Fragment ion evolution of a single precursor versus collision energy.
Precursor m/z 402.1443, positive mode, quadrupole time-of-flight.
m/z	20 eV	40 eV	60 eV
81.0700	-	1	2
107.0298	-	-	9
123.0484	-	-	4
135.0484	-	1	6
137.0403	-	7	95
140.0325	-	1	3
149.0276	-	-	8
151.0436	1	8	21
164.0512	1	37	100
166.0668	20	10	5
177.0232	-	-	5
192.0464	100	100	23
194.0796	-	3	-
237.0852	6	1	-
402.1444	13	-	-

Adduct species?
[M+H]+
Annotate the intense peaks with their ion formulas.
166.0668 C9H9FNO+; 164.0512 C9H7FNO+
From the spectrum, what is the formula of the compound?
C18H19F4N3O3
Give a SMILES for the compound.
COc1ccc(F)c2[nH]c(C(=O)NCC3CCN(C(=O)C(F)(F)F)CC3)cc12
